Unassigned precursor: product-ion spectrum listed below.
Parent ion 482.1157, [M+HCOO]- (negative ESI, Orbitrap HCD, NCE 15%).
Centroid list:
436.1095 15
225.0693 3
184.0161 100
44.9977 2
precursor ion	C21H25ClN3O6S-
formula	C20H24ClN3O4S
rdbe	10
smiles	O=C(COc1ccc(Cl)cc1)NCCS(=O)(=O)N1CCN(c2ccccc2)CC1
